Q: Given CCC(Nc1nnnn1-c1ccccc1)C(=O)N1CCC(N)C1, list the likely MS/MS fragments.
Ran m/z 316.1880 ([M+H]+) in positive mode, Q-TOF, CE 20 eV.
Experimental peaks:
strong (>30%): 174.103
medium (5-30%): 85.040 87.092 93.058 113.072 202.099 288.183 316.188
weak (<5%): 203.130 204.114 230.104 273.172
